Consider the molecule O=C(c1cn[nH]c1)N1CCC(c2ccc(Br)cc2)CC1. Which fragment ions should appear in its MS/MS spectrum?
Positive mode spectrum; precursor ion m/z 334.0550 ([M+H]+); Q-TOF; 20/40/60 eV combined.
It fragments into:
Tall (above 30% of base peak): [95.0245 [C4H3N2O+], 240.0387 [C11H15BrN+], 334.0550 [C15H17BrN3O+]]
Medium (5-30%): [129.0698 [C10H9+], 168.9652 [C7H6Br+]]
Short (below 5%): [84.0817 [C5H10N+], 128.0622 [C10H8+]]
